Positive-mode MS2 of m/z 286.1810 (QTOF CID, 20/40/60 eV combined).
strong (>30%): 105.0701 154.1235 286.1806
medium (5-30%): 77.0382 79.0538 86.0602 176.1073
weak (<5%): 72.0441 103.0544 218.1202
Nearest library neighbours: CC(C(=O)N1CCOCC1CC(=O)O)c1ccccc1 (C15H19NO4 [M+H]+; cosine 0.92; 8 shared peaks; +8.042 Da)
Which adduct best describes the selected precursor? [M+H-H2O]+
Predicted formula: C18H25NO3
Peak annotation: 154.1235 C9H16NO+, 105.0701 C8H9+, 86.0602 C4H8NO+
DBE: 7
Structure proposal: Cc1ccccc1CC(=O)N1CCOCC1C1CCCC1O
Identity: 1-[3-(2-hydroxycyclopentyl)morpholin-4-yl]-2-(2-methylphenyl)ethan-1-one
